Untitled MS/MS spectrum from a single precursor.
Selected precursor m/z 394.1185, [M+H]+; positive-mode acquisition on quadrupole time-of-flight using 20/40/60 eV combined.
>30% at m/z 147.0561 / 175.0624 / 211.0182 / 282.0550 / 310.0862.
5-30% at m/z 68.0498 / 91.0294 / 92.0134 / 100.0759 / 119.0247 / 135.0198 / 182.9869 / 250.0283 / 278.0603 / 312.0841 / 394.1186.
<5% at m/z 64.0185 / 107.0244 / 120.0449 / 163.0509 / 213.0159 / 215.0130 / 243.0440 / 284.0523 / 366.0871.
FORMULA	C16H19N5O5S
SMILES	CCc1noc2ncc(S(=O)(=O)N3CC(OC)CC3c3nc(C)no3)cc12
